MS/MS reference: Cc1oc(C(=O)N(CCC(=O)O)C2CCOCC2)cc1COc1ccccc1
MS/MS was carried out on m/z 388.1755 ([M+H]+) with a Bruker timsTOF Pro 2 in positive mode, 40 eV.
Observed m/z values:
mass=215.071, height=1.000
mass=210.076, height=0.027
mass=192.066, height=0.026
mass=150.055, height=0.052
mass=128.062, height=0.029
mass=122.037, height=0.180
mass=121.029, height=0.124
mass=114.092, height=0.022
mass=94.042, height=0.087
Ion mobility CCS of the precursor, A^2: 197.4
